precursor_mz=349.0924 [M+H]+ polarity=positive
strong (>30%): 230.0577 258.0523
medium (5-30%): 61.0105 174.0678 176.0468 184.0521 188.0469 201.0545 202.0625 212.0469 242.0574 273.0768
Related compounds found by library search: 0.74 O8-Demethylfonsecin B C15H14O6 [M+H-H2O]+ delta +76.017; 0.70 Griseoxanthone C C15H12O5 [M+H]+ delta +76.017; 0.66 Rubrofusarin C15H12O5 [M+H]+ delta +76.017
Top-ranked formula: C17H16O8
Peak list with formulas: 258.0523 C14H10O5+; 242.0574 C14H10O4+; 230.0577 C13H10O4+
Functional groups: carboxylic acid, ester, phenol, methoxy, benzene ring
Structural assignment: COC(=O)c1c(O)cc(C)cc1Oc1c(OC)cc(O)cc1C(=O)O
Instrument: Orbitrap ID-X
Energy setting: NCE 60
